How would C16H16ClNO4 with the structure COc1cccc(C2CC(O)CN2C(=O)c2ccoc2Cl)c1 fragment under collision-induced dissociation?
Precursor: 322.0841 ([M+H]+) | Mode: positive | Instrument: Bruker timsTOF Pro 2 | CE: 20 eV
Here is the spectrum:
strong (>30%): 159.0810 322.0845 128.9745 188.0116
medium (5-30%): 146.0011 144.0576
CCS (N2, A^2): 168.3
